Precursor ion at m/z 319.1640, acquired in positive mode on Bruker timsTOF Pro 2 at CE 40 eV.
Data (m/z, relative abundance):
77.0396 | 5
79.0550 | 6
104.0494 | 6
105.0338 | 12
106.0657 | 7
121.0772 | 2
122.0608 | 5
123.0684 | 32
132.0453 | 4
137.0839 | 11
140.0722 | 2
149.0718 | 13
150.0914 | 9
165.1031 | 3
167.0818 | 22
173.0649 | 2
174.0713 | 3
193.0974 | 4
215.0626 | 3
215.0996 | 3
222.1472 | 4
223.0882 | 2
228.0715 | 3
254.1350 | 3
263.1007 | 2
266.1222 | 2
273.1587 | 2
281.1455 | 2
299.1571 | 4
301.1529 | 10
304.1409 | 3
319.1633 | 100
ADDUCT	[M+H]+
FORMULA	C15H21F3N2O2
GROUPS	amide, pyridine, trifluoromethyl
SMILES	CCc1cc(C(=O)NC(CC(C)(C)C)C(F)(F)F)cc(=O)[nH]1
NAME	6-ethyl-2-oxo-N-(1,1,1-trifluoro-4,4-dimethylpentan-2-yl)-1,2-dihydropyridine-4-carboxamide
